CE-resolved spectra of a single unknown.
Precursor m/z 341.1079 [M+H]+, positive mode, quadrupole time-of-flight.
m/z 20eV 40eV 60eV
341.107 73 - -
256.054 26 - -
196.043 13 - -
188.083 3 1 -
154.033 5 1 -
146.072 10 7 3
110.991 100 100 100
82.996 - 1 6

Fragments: 196.043 C9H10NO2S+, 110.991 C5H3OS+
Formula: C17H16N4O2S
Smiles: C(=O)(c1cccs1)N1CCOCC1c1ncnn1-c1ccccc1
